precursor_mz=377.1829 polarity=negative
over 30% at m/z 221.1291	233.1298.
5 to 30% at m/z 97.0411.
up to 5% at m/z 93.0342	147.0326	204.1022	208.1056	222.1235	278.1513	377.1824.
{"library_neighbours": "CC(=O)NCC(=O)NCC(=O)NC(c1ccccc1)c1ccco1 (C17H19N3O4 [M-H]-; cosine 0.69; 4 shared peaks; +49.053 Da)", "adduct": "[M+HCOO]-", "candidate_formulas": "C17H24N4O3 (-0.4 ppm), C16H28O7 (+3.6 ppm), C15H23F3N4O (+6.9 ppm), C9H25FN6O6 (+8.2 ppm); 25 CHNOPSFCl formulas within 10 ppm", "formula": "C17H24N4O3", "fragments": "233.1298 C13H17N2O2-, 221.1291 C12H17N2O2-, 97.0411 C4H5N2O-", "smiles": "Cc1noc(CCNC(=O)NC(C)c2cccc(OC(C)C)c2)n1", "name": "3-[2-(3-methyl-1,2,4-oxadiazol-5-yl)ethyl]-1-{1-[3-(propan-2-yloxy)phenyl]ethyl}urea", "instrument": "Bruker timsTOF Pro 2", "collision_energy": "20/40/60 eV combined", "ccs": "197.6"}
